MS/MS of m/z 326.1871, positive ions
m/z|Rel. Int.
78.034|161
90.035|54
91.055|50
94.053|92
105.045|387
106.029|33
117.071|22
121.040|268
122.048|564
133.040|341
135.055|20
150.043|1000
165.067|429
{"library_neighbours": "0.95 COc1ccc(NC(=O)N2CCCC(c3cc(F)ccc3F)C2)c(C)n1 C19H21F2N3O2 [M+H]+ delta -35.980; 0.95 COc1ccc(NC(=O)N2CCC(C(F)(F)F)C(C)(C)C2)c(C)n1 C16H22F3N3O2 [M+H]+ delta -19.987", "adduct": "[M+H]+", "formula": "C19H23N3O2", "fragments": "165.067 C8H9N2O2+, 150.043 C7H6N2O2+, 133.040 C7H5N2O+, 122.048 C6H6N2O+, 105.045 C6H5N2+", "groups": "methoxy, urea, benzene ring, pyridine, pyrrolidine", "smiles": "C(c1ccccc1)C1CCN(C(=O)Nc2ccc(OC)nc2C)C1", "instrument": "Bruker timsTOF Pro 2", "collision_energy": "60 eV", "ccs": "184.3"}
